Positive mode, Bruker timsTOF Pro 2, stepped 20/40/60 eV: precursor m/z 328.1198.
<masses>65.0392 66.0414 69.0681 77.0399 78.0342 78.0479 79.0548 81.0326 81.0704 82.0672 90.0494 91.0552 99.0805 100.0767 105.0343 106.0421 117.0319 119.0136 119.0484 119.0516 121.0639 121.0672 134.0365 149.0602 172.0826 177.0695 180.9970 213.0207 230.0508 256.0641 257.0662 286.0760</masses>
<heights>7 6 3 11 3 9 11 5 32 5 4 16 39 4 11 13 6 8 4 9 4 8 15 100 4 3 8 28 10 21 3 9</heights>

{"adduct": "[M+H]+", "neutral_mass": "327.1140", "precursor_ion": "C15H22NO5S+", "fragments": "149.0602 C9H9O2+; 99.0805 C6H11O+; 81.0704 C6H9+", "diagnostic_ions": "105.0343 = benzoyl; 77.0399 = phenyl", "formula": "C15H21NO5S", "rdbe": "6", "groups": "ester, methoxy, sulfonamide, benzene ring", "name": "methyl 2-methyl-3-[(2-methyloxan-4-yl)sulfamoyl]benzoate", "smiles": "COC(=O)c1cccc(S(=O)(=O)NC2CCOC(C)C2)c1C"}
